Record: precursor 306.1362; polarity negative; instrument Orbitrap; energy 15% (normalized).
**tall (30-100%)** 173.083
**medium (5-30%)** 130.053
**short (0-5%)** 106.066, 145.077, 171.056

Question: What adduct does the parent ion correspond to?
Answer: [M-H]-
Question: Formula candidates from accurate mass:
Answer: C17H17N5O (+0.5 ppm), C11H22ClF4N3 (-1.2 ppm), C14H26FNOS2 (-1.7 ppm), C15H22N3O2P (-4.8 ppm); 12 CHNOPSFCl formulas within 5 ppm
Question: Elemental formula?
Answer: C17H17N5O
Question: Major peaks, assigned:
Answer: 173.083 C9H9N4-, 130.053 C8H6N2-
Question: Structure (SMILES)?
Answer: Cc1cn(-c2ccc(NC(=O)Nc3ccccc3C)cc2)nn1
Question: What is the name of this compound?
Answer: DDX3-IN-1
